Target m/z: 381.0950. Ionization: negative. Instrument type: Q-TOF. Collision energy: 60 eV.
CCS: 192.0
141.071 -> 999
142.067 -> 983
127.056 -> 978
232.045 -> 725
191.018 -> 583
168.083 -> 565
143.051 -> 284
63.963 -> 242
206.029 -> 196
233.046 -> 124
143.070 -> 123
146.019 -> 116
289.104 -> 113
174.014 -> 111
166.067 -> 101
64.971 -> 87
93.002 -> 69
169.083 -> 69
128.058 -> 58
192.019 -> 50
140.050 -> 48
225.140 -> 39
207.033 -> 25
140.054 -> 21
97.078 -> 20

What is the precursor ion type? [M-H]-. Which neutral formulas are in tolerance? C17H22N2O4S2 (+0.5 ppm), C12H15ClF4N8 (-5.6 ppm), C10H14F4N10S (-9.7 ppm), C12H19F5N2O4S (+9.7 ppm); 165 CHNOPSFCl formulas within 10 ppm. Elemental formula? C17H22N2O4S2. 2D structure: O=S(=O)(NC1CCN(S(=O)(=O)CC)CC1)c1ccc2ccccc2c1.
